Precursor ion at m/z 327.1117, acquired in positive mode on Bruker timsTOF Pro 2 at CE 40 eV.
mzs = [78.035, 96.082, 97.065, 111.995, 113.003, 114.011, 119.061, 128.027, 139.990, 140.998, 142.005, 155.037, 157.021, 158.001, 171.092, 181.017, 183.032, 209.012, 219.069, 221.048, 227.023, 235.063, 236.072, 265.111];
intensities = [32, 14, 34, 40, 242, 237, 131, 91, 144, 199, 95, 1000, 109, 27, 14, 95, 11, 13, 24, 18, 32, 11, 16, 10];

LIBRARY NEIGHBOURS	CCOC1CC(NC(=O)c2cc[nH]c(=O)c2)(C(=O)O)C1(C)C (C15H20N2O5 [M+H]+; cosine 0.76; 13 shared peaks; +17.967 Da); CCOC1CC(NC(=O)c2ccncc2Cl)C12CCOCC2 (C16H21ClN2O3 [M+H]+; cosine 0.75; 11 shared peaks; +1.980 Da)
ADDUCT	[M+H]+
NEUTRAL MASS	326.1033
CANDIDATE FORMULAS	C15H19ClN2O4 (+3.3 ppm), C14H19F4O2P (-4.5 ppm), C8H13F3N8O3 (-5.7 ppm); 66 CHNOPSFCl formulas within 10 ppm
FORMULA	C15H19ClN2O4
SMILES	CCOC1CC(NC(=O)c2ccncc2Cl)(C(=O)O)C1(C)C
NAME	1-(3-chloropyridine-4-amido)-3-ethoxy-2,2-dimethylcyclobutane-1-carboxylic acid
